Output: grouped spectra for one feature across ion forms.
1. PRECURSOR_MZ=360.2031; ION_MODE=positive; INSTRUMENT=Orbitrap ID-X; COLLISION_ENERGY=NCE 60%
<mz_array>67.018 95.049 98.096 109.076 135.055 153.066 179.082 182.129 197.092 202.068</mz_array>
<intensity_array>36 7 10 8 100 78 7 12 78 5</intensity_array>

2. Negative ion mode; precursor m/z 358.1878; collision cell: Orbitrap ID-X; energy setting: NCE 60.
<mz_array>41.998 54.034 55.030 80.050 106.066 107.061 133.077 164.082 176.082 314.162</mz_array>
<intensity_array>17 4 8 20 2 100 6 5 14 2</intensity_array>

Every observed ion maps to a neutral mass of 359.1958 from 360.2031 as [M+H]+; 359.1951 from 358.1878 as [M-H]-.
Q: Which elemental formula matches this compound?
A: C18H25N5O3
Q: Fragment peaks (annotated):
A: from the [M+H]+ precursor, 182.129 C9H16N3O+; 153.066 C7H9N2O2+; 135.055 C7H7N2O+; 98.096 C6H12N+; 67.018 C4H3O+
Q: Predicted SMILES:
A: Cc1noc(C2(C)CCN(C(=O)c3n[nH]c4c3CC(C)OC4C)CC2)n1
